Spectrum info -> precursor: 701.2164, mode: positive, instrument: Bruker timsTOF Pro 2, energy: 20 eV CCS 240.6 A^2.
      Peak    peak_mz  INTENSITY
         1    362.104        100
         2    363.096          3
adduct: [2M+Na]+
neutral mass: 339.1140
formula: C16H21NO5S
fragments: 362.104 C16H21NNaO5S+
rdbe: 7
